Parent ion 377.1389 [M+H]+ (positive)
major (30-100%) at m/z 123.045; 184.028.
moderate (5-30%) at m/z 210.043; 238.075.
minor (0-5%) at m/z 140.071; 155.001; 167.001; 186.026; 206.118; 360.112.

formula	C18H21ClN4O3
smiles	Cc1cc(C)c(C(=O)NC2CCN(c3ncc(C(N)=O)cc3Cl)CC2)o1
instrument	Bruker timsTOF Pro 2
collision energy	40 eV
ccs	191.9
